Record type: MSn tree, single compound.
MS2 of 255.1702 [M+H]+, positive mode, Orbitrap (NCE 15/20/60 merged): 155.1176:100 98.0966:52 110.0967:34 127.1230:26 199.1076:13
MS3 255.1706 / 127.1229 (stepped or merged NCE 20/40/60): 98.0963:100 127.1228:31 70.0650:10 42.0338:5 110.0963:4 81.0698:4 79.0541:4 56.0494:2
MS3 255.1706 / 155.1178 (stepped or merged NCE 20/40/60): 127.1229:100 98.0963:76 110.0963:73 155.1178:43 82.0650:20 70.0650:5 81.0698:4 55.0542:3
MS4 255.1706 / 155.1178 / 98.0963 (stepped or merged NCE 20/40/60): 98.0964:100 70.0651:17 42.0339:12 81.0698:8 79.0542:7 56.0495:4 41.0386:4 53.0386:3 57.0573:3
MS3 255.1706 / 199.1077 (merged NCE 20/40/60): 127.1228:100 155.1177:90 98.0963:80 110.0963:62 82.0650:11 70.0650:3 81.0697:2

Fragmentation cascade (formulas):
C13H23N2O3+, minus C6H8O3 gives C7H15N2+
C13H23N2O3+, minus C5H8O2 gives C8H15N2O+, minus C2H3NO gives C6H12N+
C13H23N2O3+, minus C4H8 gives C9H15N2O3+
FORMULA	C13H22N2O3
SMILES	CC(C)(C)OC(=O)N1CCCCC12CCNC2=O
